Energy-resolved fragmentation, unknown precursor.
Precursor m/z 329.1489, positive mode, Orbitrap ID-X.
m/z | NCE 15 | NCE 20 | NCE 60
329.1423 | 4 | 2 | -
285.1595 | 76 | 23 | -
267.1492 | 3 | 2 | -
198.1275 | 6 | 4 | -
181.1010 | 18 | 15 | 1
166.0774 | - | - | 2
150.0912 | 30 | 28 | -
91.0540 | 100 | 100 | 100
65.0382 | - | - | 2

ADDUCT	[M+H]+
FRAGMENTS	285.1595 C17H21N2O2+; 150.0912 C9H12NO+; 91.0540 C7H7+
FORMULA	C18H20N2O4
SMILES	N(Cc1ccccc1)C(=O)C(CO)NC(=O)OCc1ccccc1
